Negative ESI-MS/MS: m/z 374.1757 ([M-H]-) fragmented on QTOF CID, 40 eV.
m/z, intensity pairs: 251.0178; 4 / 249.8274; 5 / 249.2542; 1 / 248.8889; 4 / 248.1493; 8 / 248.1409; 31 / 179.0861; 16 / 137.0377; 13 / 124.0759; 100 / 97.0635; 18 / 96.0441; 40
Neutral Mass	375.1828
Formula	C16H29N3O5S
Fragments	179.0861 C6H15N2O2S-; 137.0377 C3H9N2O2S-; 124.0759 C7H10NO-; 96.0441 C5H6NO-
Groups	carboxylic acid; amide; sulfonamide; piperazine
Smiles	CCCN(CCC)S(=O)(=O)N1CCN(C(=O)C2(C(=O)O)CCC2)CC1
